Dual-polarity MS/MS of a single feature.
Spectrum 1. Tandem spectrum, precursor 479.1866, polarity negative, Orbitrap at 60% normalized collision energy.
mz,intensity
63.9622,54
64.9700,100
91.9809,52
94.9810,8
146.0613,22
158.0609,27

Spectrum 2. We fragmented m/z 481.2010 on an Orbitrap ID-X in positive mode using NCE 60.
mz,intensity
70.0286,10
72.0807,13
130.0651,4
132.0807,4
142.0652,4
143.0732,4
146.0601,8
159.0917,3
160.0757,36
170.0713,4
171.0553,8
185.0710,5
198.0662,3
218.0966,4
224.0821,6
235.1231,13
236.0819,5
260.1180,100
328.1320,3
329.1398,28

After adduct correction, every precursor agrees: 480.1939 from 479.1866 as [M-H]-, 480.1937 from 481.2010 as [M+H]+.
- What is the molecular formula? C24H28N6O3S
- MS2 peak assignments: from the [M-H]- precursor, 146.0613 C9H8NO-; 91.9809 CH2NO2S-; 64.9700 HO2S-; 63.9622 O2S-
- Structure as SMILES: Cc1cc2cc(Oc3ccnc(Nc4cccc(CS(=O)(=O)NCCN(C)C)c4)n3)ccc2[nH]1
- What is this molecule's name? Sulfatinib
